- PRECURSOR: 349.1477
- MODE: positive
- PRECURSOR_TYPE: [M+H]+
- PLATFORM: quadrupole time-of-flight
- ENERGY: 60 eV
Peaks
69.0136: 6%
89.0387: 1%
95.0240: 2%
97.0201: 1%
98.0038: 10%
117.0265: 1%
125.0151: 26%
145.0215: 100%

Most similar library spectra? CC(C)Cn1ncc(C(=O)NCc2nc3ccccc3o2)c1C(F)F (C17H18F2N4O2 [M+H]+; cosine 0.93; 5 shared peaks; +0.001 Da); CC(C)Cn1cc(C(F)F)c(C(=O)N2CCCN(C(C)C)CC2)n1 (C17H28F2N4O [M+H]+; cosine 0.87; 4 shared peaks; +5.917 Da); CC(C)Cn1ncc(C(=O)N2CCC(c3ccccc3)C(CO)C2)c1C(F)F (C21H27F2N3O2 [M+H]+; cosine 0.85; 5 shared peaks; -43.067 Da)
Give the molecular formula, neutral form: C17H18F2N4O2
Fragment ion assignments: 145.0215 C5H3F2N2O+, 125.0151 C5H2FN2O+
Q: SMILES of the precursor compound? CC(C)Cn1ncc(C(=O)Nc2cccc3c2C(=O)NC3)c1C(F)F
